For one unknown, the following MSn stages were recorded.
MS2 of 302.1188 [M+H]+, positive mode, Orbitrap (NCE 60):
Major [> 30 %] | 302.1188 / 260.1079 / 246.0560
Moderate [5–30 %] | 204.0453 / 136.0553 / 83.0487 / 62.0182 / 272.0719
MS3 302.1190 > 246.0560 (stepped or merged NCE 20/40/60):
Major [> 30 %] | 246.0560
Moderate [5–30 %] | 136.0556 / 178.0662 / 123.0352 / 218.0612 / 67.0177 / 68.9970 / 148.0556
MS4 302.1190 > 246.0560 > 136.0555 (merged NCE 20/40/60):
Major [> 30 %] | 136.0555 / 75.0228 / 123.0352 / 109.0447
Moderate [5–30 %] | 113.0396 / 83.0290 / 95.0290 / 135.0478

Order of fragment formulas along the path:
C17H17FNO3+ -(C4H8)-> C13H9FNO3+
1. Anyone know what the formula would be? C17H16FNO3
2. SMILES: CC1(C)CC(=O)c2c(O)cc(=O)n(-c3ccc(F)cc3)c2C1
3. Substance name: 1-(4-fluorophenyl)-4-hydroxy-7,7-dimethyl-7,8-dihydro-2,5(1H,6H)-quinolinedione
